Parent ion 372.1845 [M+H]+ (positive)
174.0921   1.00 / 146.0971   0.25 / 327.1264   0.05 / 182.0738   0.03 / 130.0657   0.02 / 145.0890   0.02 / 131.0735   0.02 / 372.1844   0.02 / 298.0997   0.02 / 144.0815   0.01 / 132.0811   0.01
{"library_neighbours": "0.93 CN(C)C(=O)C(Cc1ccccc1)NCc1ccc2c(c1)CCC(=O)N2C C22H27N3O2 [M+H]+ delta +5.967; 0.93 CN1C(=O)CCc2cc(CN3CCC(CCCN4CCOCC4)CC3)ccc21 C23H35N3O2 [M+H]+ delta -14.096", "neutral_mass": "371.1764", "formula": "C21H26ClN3O", "smiles": "c1cccc(C(CNCc2ccc3c(c2)CCC(=O)N3C)N(C)C)c1Cl", "name": "6-({[2-(2-chlorophenyl)-2-(dimethylamino)ethyl]amino}methyl)-1-methyl-1,2,3,4-tetrahydroquinolin-2-one", "instrument": "Bruker timsTOF Pro 2", "collision_energy": "20/40/60 eV combined", "ccs": "187.4"}
